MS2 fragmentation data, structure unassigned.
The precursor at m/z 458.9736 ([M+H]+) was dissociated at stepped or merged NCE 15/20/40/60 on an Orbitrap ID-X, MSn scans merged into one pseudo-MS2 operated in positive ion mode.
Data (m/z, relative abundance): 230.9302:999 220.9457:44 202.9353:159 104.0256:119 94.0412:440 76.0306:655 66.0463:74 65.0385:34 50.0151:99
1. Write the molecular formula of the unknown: C20H11IO5
2. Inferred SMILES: O=C(Oc1c(-c2ccco2)oc2ccccc2c1=O)c1ccccc1I
